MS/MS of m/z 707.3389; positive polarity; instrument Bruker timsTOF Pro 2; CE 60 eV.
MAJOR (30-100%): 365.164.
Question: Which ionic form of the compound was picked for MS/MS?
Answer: [2M+Na]+
Question: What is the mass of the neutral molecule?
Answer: 342.1744
Question: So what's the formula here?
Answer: C20H23FN2O2
Question: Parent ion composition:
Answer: C40H46F2N4NaO4+
Question: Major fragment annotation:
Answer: 365.164 C20H23FN2NaO2+
